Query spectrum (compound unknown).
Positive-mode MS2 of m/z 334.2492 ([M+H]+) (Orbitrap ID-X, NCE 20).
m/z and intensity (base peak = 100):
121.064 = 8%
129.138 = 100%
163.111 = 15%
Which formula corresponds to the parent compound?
C19H31N3O2
SMILES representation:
CC(C)Oc1ccc(C(C)NC(=O)N2CCN(C(C)C)CC2)cc1
